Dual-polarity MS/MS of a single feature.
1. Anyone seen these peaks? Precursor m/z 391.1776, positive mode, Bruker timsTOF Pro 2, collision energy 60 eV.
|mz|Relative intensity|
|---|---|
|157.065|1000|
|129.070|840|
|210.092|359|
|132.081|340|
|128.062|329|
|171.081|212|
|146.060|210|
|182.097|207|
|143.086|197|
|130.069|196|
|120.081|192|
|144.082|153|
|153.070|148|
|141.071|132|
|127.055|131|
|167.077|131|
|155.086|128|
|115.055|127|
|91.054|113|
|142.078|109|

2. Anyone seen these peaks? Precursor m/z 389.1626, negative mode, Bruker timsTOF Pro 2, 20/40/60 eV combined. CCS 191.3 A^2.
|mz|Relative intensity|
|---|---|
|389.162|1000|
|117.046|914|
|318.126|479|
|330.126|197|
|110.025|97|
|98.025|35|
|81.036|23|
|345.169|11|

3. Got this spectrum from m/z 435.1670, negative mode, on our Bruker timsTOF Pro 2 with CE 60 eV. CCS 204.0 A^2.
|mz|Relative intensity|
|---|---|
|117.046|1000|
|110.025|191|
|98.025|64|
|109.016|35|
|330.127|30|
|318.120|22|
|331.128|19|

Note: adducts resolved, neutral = 390.1703 from 391.1776 as [M+H]+; 390.1699 from 389.1626 as [M-H]-; 390.1688 from 435.1670 as [M+HCOO]-.
formula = C22H22N4O3
fragments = from the [M-H]- precursor, 330.126 C20H16N3O2-; 318.126 C19H16N3O2-; 117.046 C7H5N2-; 110.025 C5H4NO2-; 98.025 C4H4NO2-
smiles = O=C(CC1CCC(=O)NC1=O)NCc1cccc(Cn2cnc3ccccc32)c1
name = N-({3-[(1H-1,3-benzodiazol-1-yl)methyl]phenyl}methyl)-2-(2,6-dioxopiperidin-3-yl)acetamide
